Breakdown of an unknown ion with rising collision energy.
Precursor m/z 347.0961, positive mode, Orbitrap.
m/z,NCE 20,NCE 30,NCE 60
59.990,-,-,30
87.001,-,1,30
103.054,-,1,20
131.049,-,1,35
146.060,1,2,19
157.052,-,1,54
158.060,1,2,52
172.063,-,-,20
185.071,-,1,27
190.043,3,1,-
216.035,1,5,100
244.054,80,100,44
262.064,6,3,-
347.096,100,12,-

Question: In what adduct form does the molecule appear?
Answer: [M+H]+
Question: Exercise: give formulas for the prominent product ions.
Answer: 244.054 C12H10N3OS+; 131.049 C9H7O+; 103.054 C8H7+
Question: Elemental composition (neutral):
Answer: C19H14N4OS
Question: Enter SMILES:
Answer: Cc1c(-c2nnc3n2N=C(c2ccccc2)CS3)oc2ccccc12
